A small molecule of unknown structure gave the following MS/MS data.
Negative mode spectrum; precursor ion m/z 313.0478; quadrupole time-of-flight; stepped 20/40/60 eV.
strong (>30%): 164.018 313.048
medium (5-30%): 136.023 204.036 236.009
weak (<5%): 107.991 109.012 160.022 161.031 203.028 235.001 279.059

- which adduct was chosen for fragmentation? [M-H]-
- Formula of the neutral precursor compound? C16H14N2OS2
- Structure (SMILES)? O=c1[nH]c(CSc2ccccc2)nc2sc3c(c12)CCC3
